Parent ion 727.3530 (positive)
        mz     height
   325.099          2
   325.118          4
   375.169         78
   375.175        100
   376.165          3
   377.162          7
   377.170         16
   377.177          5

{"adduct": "[2M+Na]+", "formula": "C18H28N2O3S", "rdbe": "6", "instrument": "Bruker timsTOF Pro 2", "collision_energy": "60 eV", "ccs": "262.6"}
